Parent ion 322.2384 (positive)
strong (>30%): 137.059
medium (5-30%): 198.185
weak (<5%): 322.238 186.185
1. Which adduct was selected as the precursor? [M+H]+
2. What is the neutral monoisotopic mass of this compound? 321.2304
3. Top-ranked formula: C19H31NO3
4. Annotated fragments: 198.185 C12H24NO+; 137.059 C8H9O2+
5. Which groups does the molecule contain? amide, phenol, methoxy, benzene ring, long alkyl chain
6. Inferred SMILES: COc1cc(CNC(=O)CCCCCCCC(C)C)ccc1O
7. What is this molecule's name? homodihydrocapsaicin
8. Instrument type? Orbitrap ID-X
9. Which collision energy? 15% (normalized)
